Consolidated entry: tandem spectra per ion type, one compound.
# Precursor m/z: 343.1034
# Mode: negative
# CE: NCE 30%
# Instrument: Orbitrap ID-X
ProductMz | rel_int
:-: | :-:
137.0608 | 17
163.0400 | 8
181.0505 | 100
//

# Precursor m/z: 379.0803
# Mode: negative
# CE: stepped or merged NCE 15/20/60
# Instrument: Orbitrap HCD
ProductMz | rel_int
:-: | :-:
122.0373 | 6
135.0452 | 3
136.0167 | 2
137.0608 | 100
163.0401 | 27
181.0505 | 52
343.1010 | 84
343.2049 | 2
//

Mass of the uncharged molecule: 344.1107 from 343.1034 as [M-H]-; 344.1109 from 379.0803 as [M+Cl]-.
MolecularFormula: C15H20O9
Note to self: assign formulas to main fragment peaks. from the [M+Cl]- precursor, 181.0505 C9H9O4-, 163.0401 C9H7O3-, 137.0608 C8H9O2-, 122.0373 C7H6O2-
What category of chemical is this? Organooxygen compounds / Carbohydrates and carbohydrate conjugates
Elucidated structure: O=C(O)CCc1cccc(O)c1OC1OC(CO)C(O)C(O)C1O
